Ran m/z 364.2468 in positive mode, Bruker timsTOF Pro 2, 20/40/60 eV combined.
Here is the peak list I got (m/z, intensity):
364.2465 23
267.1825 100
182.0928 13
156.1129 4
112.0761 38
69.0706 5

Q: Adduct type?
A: [M+H]+
Q: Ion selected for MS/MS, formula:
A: C17H30N7O2+
Q: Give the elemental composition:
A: C17H29N7O2
Q: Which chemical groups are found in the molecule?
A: urea, piperidine, piperazine
Q: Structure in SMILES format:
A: CCc1nncn1CCNC(=O)N1CCN(C(=O)N2CCCCC2)CC1
